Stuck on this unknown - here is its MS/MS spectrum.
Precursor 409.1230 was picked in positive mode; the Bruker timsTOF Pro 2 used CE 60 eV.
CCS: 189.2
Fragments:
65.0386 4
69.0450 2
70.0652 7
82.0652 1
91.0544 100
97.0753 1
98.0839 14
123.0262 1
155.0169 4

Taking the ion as [M+H]+, the neutral mass is 409.1230 - 1.0073 = 408.1157 Da.
Neutral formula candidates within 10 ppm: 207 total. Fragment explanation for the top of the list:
C17H15F3N6O3 -0.1 ppm, 100%
C14H20Cl2F2N8 +0.3 ppm, 100%
C19H24N2O4S2 -5.0 ppm, 100%
Both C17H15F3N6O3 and C19H24N2O4S2 rationalize the MS/MS pattern to the same extent, and the correct formula is C19H24N2O4S2 (-5.0 ppm, RDBE 9).
Top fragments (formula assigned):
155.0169 C7H7O2S+, loss of C12H18N2O2S
98.0839 C5H10N2+, loss of C14H15O4S2
91.0544 C7H7+, loss of C12H18N2O4S2
70.0652 C4H8N+, loss of C15H17NO4S2
65.0386 C5H5+, loss of C14H20N2O4S2
Substructures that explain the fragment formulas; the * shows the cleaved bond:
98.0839 *N1CCCN(*)CC1
Pretty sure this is Cc1ccc(S(=O)(=O)N2CCCN(S(=O)(=O)c3ccc(C)cc3)CC2)cc1 - formula checks out as C19H24N2O4S2.
